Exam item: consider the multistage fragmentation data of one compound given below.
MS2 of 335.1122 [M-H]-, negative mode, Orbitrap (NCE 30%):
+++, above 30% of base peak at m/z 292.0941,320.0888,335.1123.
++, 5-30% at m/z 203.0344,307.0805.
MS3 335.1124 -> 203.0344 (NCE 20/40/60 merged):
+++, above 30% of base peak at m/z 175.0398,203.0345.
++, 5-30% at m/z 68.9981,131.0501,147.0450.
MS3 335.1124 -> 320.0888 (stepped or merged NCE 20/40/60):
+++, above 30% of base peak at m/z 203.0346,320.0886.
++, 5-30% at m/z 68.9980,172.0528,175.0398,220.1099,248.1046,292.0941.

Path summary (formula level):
C17H19O7- -(C6H12O3)-> C11H7O4-
C17H19O7- -(CH3)-> C16H16O7-
What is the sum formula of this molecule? C17H20O7. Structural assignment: O=Cc1c(O)c(OC)cc2c(C)c(CCOCCOC)c(=O)oc12.
